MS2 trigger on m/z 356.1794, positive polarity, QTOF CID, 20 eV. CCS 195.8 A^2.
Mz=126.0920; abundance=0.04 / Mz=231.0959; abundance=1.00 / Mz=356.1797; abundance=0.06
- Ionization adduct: [M+H]+
- From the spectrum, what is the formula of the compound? C20H25N3OS
- Top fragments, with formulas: 231.0959 C13H15N2S+; 126.0920 C7H12NO+
- Functional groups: amide; secondary amine; benzene ring; pyrrolidine; thiazole
- Proposed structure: O=C(CCC1CCNC1)Nc1nc2c(s1)CC(c1ccccc1)CC2
- Proper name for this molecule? N-(6-phenyl-4,5,6,7-tetrahydro-1,3-benzothiazol-2-yl)-3-(pyrrolidin-3-yl)propanamide
